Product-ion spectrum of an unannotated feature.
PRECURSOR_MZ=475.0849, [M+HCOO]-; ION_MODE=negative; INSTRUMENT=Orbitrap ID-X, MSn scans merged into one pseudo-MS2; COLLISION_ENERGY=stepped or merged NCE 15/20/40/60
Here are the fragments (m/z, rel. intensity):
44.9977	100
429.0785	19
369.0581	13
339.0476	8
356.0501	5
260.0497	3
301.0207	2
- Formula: C20H19ClN4O3S
- Predicted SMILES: N1=C(c2ccc(Cl)cc2)c2c(sc(CO)c2C)-n2c(C)nnc2C1CC(=O)OC
